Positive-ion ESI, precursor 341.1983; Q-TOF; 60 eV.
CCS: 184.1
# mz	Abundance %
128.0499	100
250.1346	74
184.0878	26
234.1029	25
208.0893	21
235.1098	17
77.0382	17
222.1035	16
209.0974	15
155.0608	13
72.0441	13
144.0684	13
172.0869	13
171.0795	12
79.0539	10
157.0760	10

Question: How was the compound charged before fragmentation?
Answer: [M+H]+
Question: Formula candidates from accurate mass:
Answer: C9H25FN10OS (-2.1 ppm), C19H24N4O2 (+3.2 ppm), C11H29ClN8S (-4.2 ppm), C16H28N4O2S (-6.7 ppm), C17H34Cl2O2 (-7.5 ppm); 35 CHNOPSFCl formulas within 10 ppm
Question: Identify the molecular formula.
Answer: C19H24N4O2
Question: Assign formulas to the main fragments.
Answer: 250.1346 C16H16N3+; 234.1029 C15H12N3+; 222.1035 C14H12N3+; 184.0878 C11H10N3+; 77.0382 C6H5+
Question: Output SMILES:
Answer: CN(C)C(=O)CC1(O)CCCN(c2cnc(-c3ccccc3)cn2)C1
Question: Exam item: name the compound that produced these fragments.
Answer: 2-[3-hydroxy-1-(5-phenylpyrazin-2-yl)piperidin-3-yl]-N,N-dimethylacetamide
